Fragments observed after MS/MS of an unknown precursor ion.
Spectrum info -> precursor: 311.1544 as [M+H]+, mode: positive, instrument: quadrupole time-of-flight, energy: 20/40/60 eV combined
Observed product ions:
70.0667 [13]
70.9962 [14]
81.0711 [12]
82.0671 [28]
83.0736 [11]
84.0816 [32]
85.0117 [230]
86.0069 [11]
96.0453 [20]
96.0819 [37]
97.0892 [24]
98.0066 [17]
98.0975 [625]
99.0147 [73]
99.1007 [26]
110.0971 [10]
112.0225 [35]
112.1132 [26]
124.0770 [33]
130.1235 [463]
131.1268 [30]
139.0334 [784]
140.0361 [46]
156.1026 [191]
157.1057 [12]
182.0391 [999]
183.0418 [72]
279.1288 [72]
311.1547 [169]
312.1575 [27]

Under [M+H]+, neutral M equals 311.1544 - 1.0073 = 310.1471 Da.
There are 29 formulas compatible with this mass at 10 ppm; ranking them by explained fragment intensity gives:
C14H22N4O2S +2.5 ppm, 94%
C12H24FN2O4P +4.4 ppm, 85%
C11H20F2N4O4 +6.0 ppm, 85%
C14H22N4O2S accounts for the largest share of fragment intensity and is selected (+2.5 ppm, RDBE 6).
Top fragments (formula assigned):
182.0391 C7H8N3OS+, loss of C7H15NO
156.1026 C8H14NO2+, loss of C6H9N3S
139.0334 C6H7N2S+, loss of C8H16N2O2
130.1235 C7H16NO+, loss of C7H7N3OS
98.0975 C6H12N+, loss of C8H11N3O2S
Structural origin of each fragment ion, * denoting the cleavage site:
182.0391 *C(=O)NCc1nnc(C2CC2)s1
156.1026 *C(=O)N1CCCC(C)(OC)C1
139.0334 *Cc1nnc(C2CC2)s1
130.1235 *N1CCCC(C)(OC)C1
Everything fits COC1(C)CCCN(C(=O)NCc2nnc(C3CC3)s2)C1, a C14H22N4O2S molecule.
